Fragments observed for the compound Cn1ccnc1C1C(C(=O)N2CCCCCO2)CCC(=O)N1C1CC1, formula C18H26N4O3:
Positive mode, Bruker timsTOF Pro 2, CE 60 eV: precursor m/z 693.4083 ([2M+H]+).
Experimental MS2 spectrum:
110.060 25
150.103 49
161.072 159
163.089 30
164.071 22
189.067 241
218.129 165
238.143 32
246.124 999
262.155 28
290.150 420
347.209 264
